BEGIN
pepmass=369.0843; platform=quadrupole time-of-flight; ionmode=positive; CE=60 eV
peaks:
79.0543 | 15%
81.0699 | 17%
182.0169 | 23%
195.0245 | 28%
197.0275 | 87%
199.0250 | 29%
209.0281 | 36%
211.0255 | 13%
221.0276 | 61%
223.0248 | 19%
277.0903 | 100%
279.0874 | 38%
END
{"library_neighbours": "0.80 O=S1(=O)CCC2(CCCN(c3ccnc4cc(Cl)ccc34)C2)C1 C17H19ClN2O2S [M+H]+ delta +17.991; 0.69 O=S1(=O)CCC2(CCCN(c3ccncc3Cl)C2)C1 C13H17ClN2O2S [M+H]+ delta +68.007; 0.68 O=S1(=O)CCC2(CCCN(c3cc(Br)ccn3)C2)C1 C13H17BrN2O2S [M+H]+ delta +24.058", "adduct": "[M+H]+", "candidate_formulas": "C11H17ClF4N2O5 (+2.2 ppm), C17H18ClFN2O2S (+2.4 ppm), C11H13FN10S2 (+5.5 ppm), C11H21N4O4PS2 (+7.7 ppm); 155 CHNOPSFCl formulas within 10 ppm", "formula": "C17H18ClFN2O2S", "smiles": "O=S1(=O)CCC2(CCCN(c3ccnc4cc(F)c(Cl)cc34)C2)C1"}
